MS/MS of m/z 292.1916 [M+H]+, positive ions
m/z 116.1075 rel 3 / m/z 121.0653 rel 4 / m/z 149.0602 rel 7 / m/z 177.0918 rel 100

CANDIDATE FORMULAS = C10H25N7OS (+0.7 ppm), C14H26FNO4 (-0.9 ppm), C17H25NO3 (+3.0 ppm), C15H27F2NS (+3.8 ppm), C12H26ClN5O (+6.0 ppm); 10 CHNOPSFCl formulas within 10 ppm
FORMULA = C17H25NO3
SMILES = C1CCOc2ccc(OC)cc2C1NC1CCC(O)CC1
INSTRUMENT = Bruker timsTOF Pro 2
COLLISION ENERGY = 20 eV
CCS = 172.4
